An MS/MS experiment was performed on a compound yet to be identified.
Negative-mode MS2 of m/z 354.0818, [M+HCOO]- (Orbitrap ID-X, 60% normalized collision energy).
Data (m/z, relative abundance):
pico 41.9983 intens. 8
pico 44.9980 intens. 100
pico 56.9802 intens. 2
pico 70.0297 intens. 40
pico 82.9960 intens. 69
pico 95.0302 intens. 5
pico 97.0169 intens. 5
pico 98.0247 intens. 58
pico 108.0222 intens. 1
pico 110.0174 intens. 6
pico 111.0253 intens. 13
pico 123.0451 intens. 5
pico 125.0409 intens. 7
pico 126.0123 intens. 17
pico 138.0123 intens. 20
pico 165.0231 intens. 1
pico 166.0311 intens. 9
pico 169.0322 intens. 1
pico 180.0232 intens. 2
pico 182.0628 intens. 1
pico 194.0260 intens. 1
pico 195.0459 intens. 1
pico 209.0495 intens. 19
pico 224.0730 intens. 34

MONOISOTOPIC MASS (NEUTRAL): 309.0835. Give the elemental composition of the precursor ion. C16H17FNO5S-. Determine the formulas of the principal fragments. 224.0730 C11H11FNO3-, 166.0311 C8H5FNO2-, 138.0123 C7H3FO2-, 111.0253 C6H4FO-, 98.0247 C4H4NO2-, 82.9960 C4H3S-, 70.0297 C3H4NO-, 41.9983 CNO-. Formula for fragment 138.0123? C7H3FO2-. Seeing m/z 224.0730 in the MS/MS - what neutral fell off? C5H6O2S. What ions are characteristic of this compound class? 41.9983 = cyanate. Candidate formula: C15H16FNO3S. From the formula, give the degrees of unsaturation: 8. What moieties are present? amide; alcohol; methoxy; benzene ring; thiophene; aryl fluoride. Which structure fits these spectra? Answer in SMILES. c1cc(OC)c(F)cc1C(=O)NCC(C)(O)c1cccs1.
